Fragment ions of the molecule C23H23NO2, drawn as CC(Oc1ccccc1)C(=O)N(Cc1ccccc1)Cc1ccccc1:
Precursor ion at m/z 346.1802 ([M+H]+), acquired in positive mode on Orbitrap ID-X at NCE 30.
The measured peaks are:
**high (> 30 %)** 91.0541 120.0807
**mid (5–30 %)** 105.0698 106.0651 121.0648 134.0964 162.0915 181.1013
